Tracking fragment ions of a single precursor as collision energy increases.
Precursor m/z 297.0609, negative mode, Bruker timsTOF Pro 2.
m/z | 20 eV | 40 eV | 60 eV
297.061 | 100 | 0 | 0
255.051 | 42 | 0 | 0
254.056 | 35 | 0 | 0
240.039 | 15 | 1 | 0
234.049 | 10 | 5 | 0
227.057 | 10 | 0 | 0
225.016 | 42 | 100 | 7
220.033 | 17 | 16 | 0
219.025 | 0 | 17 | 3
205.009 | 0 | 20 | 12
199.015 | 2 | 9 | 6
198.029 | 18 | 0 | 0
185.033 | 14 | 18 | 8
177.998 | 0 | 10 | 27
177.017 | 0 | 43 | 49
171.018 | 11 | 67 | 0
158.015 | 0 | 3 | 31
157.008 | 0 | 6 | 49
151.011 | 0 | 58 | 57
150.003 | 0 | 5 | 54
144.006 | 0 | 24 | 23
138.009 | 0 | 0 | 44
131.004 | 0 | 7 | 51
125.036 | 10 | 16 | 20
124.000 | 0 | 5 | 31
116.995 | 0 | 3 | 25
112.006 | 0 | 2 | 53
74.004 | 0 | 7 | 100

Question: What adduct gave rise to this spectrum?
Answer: [M-H]-
Question: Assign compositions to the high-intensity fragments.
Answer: 255.051 C10H6F3N4O-; 254.056 C11H7F3N3O-; 240.039 C10H5F3N3O-; 220.033 C10H4F2N3O-; 198.029 C8H3F3N3-; 185.033 C8H4F3N2-; 171.018 C7H2F3N2-; 158.015 C8HFN3-
Question: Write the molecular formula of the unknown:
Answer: C12H9F3N4O2
Question: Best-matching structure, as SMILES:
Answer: CN1C(=O)CN(c2ccc(C(F)(F)F)c(C#N)n2)CC1=O
